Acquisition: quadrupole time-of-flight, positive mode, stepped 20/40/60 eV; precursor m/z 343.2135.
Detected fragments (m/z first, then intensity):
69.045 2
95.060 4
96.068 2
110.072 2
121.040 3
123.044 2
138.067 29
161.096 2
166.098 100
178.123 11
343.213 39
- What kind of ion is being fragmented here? [M+H]+
- What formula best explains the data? C19H26N4O2
- Which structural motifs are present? methoxy; urea; benzene ring; pyrrolidine; pyrazole
- Which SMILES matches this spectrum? n1c(C)c(NC(=O)N2CCC(c3ccc(OC)cc3)C2)c(C)n1CC
